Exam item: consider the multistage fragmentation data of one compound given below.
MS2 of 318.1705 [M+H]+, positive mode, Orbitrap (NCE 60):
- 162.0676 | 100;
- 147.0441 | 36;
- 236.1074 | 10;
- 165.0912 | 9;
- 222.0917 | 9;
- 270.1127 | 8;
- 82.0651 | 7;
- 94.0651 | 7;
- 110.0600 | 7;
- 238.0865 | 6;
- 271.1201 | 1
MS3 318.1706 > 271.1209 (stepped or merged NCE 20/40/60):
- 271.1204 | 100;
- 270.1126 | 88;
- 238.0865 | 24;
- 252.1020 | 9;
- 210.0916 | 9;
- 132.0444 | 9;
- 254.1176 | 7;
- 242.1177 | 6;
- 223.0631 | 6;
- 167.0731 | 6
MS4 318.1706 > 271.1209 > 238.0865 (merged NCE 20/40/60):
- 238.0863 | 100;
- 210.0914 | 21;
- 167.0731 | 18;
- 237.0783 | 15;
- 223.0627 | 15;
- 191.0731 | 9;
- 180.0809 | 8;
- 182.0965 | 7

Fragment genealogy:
C18H24NO4+ -(C2H7O)-> C16H17NO3+ -(CH5O)-> C15H12NO2+
1. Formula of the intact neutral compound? C18H23NO4
2. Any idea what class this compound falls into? Quinolines and derivatives / Benzoquinolines
3. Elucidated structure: COc1cc2c(cc1OC)C1C(O)C(OC)C=C3CCN(C2)C31
4. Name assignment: Galanthine
